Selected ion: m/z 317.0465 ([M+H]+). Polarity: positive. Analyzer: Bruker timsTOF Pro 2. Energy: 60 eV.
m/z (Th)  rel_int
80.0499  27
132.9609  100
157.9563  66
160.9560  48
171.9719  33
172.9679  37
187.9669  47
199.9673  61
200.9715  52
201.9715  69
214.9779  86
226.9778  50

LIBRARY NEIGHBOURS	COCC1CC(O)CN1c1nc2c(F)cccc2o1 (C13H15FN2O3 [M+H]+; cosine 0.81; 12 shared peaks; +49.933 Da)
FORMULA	C13H14Cl2N2O3
FRAGMENTS	214.9779 C8H5Cl2N2O+; 199.9673 C8H4Cl2NO+; 157.9563 C6H2Cl2N+
SMILES	COC1CC(CO)N(c2nc3cc(Cl)cc(Cl)c3o2)C1
